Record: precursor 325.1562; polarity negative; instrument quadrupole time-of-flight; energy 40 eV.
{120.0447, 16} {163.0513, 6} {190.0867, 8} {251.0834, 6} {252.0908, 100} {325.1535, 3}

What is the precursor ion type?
[M-H]-
Suggest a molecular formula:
C19H22N2O3
Name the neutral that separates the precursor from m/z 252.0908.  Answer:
C4H9O
Compound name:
N1-(3-hydroxy-2,2-dimethyl-1-phenylpropyl)benzene-1,4-dicarboxamide
Which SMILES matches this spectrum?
CC(C)(CO)C(NC(=O)c1ccc(C(N)=O)cc1)c1ccccc1
